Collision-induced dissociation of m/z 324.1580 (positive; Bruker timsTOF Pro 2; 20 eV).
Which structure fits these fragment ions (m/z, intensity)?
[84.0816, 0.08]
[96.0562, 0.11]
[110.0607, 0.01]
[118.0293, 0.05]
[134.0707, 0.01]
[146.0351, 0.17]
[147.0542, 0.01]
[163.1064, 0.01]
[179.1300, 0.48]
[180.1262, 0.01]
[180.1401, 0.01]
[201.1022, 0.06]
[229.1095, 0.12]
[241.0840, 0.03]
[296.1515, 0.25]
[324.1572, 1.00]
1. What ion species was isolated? [M+H]+
2. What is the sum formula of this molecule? C16H17N7O
3. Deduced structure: O=C(c1ccc2[nH]nnc2c1)N1CCC(Nc2cccnn2)CC1
